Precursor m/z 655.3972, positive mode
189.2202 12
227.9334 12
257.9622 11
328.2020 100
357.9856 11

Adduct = [2M+H]+
Formula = C19H25N3O2
Fragments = 328.2020 C19H26N3O2+
Instrument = Bruker timsTOF Pro 2
Collision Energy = 20 eV
Ccs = 248.6
